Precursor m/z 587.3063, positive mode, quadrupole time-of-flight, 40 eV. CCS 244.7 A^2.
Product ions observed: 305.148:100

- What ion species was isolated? [2M+Na]+
- Anyone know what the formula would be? C14H22N2O4
